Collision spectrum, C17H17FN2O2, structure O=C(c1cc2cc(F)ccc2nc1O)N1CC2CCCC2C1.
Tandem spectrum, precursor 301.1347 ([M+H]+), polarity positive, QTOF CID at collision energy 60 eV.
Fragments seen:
strong (>30%): 107.030 134.040 [C8H5FN+]
medium (5-30%): 126.034 [C9H4N+] 146.041 [C9H5FN+] 190.031 [C10H5FNO2+]
weak (<5%): 112.113 [C7H14N+] 154.040 162.035 [C9H5FNO+]
